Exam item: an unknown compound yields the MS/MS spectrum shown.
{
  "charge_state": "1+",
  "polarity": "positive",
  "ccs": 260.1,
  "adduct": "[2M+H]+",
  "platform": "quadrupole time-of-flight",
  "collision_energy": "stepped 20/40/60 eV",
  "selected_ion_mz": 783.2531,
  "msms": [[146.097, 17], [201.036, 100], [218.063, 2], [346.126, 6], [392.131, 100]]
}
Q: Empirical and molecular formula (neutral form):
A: C20H19F2NO5
Q: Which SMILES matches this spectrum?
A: O(c1ccc(C(=O)N2C(C(=O)O)CCC2c2ccccc2)cc1OC)C(F)F
